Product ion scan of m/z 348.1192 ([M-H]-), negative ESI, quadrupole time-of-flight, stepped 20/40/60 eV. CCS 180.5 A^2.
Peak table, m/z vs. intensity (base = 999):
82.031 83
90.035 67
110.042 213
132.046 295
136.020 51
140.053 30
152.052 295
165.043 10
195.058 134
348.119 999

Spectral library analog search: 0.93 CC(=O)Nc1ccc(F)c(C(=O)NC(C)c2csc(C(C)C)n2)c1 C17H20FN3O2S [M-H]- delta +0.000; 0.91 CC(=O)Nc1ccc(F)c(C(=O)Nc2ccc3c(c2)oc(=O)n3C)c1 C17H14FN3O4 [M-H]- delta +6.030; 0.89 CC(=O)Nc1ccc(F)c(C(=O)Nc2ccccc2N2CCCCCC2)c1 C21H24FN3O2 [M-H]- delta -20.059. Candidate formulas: C17H20FN3O2S (+1.3 ppm), C22H17F2NO (-3.9 ppm), C9H19ClF3N7O2 (+6.8 ppm), C12H18F3N7S (-9.1 ppm); 76 CHNOPSFCl formulas within 10 ppm. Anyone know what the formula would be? C17H20FN3O2S. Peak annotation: 195.058 C9H8FN2O2-; 152.052 C8H7FNO-; 132.046 C8H6NO-; 110.042 C6H5FN-; 90.035 C6H4N-. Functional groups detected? amide, benzene ring, thiazole, aryl fluoride. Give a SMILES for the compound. CCc1nc(CCNC(=O)c2cc(NC(C)=O)ccc2F)sc1C.
